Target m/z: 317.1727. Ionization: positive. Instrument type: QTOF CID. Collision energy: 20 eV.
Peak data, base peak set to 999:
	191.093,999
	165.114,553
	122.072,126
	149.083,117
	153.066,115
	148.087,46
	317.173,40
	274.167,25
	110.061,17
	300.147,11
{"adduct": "[M+H]+", "formula": "C15H20N6O2", "smiles": "CCc1noc(C)c1NC(=O)N1CCN(c2ncccn2)CC1"}
